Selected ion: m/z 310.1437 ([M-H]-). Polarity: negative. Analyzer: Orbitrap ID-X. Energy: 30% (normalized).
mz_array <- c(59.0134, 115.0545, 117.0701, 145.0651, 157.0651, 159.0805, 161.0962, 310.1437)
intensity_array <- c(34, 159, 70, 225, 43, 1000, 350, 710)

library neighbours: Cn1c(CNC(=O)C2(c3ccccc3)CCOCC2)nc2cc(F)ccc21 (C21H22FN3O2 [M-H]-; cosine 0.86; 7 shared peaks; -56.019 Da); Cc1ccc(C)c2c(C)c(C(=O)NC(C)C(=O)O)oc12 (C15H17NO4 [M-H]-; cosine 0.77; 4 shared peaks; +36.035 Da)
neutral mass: 311.1521
formula: C19H21NO3
smiles: COc1cccc(NC(=O)C2(c3ccccc3)CCOCC2)c1
name: N-(3-methoxyphenyl)-4-phenyloxane-4-carboxamide
